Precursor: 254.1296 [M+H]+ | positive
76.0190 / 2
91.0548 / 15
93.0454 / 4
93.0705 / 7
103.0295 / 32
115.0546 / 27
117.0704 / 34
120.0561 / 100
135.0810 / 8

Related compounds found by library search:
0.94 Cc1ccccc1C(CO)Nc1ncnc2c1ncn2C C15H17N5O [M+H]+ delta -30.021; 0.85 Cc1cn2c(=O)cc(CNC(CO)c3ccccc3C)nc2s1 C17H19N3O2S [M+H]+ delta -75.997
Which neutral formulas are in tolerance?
C7H17ClFN7 (+2.1 ppm), C15H15N3O (+3.2 ppm), C7H19N5O3S (+5.8 ppm), C10H15F4N3 (+8.3 ppm), C11H21ClFNO2 (-8.5 ppm); 11 CHNOPSFCl formulas within 10 ppm
Top-ranked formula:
C15H15N3O
Which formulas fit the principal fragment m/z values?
120.0561 C6H6N3+; 117.0704 C9H9+; 103.0295 C6H3N2+
Lost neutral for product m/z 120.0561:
C9H10O
Molecular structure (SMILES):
CC(CO)(Nc1ccc(C#N)cn1)c1ccccc1
Which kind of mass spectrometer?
Bruker timsTOF Pro 2
Energy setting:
40 eV
CCS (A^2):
160.8
